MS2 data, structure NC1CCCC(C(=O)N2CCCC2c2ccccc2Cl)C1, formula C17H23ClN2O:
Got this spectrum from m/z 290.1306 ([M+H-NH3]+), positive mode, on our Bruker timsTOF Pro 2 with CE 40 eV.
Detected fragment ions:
|Product m/z|abundance|
|-----|-----|
|79.055|107|
|81.071|288|
|109.041|69|
|125.016|231|
|127.054|54|
|128.063|92|
|129.071|389|
|130.079|708|
|165.048|999|
|182.073|82|
|208.052|103|
|290.131|88|
CCS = 161.0
